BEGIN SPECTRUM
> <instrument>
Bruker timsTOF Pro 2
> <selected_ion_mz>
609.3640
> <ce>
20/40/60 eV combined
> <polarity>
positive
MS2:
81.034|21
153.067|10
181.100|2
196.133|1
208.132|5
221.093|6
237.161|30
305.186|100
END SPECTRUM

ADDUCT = [2M+H]+
FORMULA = C17H24N2O3
PRECURSOR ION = C34H49N4O6+
FRAGMENTS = 305.186 C17H25N2O3+; 237.161 C13H21N2O2+; 221.093 C11H13N2O3+; 208.132 C12H18NO2+; 153.067 C7H9N2O2+; 81.034 C5H5O+
NAME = 1-[(furan-2-yl)methyl]-4-(2,2,3,3-tetramethylazetidine-1-carbonyl)pyrrolidin-2-one
SMILES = CC1(C)CN(C(=O)C2CC(=O)N(Cc3ccco3)C2)C1(C)C
